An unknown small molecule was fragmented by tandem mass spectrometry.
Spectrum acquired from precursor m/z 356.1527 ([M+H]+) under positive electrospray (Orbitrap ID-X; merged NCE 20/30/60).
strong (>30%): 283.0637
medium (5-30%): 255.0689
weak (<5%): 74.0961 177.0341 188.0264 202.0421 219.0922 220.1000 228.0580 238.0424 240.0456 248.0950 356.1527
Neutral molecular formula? C20H22ClN3O
What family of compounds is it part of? Organoheterocyclic compounds > Quinolines and derivatives > Aminoquinolines and derivatives
Give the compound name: amodiaquine
Elucidated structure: CCN(CC)Cc1cc(Nc2ccnc3cc(Cl)ccc23)ccc1O
